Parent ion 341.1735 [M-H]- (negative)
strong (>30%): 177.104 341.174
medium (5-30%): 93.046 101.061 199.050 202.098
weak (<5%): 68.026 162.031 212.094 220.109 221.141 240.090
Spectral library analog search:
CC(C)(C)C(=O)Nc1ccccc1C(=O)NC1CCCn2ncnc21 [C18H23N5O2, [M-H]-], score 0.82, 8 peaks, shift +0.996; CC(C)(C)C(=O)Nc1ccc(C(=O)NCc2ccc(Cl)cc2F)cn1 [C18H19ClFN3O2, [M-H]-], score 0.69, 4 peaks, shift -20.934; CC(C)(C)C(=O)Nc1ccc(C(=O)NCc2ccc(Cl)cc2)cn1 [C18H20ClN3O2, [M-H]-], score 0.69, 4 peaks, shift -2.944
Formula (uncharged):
C17H22N6O2
Main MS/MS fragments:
240.090 C12H10N5O-; 220.109 C11H14N3O2-; 202.098 C11H12N3O-; 199.050 C11H7N2O2-; 177.104 C10H13N2O-; 93.046 C5H5N2-; 68.026 C2H2N3-
Does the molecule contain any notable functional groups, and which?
amide; pyridine
Structure, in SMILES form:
CC(C)(C)C(=O)Nc1ccncc1C(=O)NC1CCCn2ncnc21
Instrument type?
Bruker timsTOF Pro 2
Collision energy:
40 eV
CCS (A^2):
179.5
